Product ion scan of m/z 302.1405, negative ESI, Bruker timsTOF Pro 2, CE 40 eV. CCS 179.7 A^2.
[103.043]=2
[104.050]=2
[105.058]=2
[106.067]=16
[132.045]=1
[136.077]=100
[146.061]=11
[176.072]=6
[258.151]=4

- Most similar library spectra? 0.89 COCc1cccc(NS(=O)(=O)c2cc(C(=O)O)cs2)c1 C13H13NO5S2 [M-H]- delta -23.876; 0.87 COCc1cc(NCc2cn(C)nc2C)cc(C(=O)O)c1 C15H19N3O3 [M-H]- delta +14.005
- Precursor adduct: [M-H]-
- Assigned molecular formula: C17H21NO4
- Fragment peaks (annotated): 258.151 C16H20NO2-; 176.072 C10H10NO2-; 146.061 C9H8NO-; 136.077 C8H10NO-; 106.067 C7H8N-
- What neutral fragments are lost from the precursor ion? CO2 (carbon dioxide) to 258.151
- SMILES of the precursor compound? COCc1cc(NC(=O)CC2=CCCCC2)cc(C(=O)O)c1
